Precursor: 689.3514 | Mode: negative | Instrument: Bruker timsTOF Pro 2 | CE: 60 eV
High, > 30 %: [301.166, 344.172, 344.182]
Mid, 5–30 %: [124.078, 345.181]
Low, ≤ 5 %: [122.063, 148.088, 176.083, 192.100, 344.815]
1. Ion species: [2M-H]-
2. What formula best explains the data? C17H23N5O3
3. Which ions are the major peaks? 344.172 C17H22N5O3-, 176.083 C9H10N3O-, 148.088 C8H10N3-, 124.078 C7H10NO-
4. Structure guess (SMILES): CCC(C)c1cc(C(=O)N2CCCC(c3cc(C(N)=O)[nH]n3)C2)on1
5. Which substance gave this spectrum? 3-{1-[3-(butan-2-yl)-1,2-oxazole-5-carbonyl]piperidin-3-yl}-1H-pyrazole-5-carboxamide
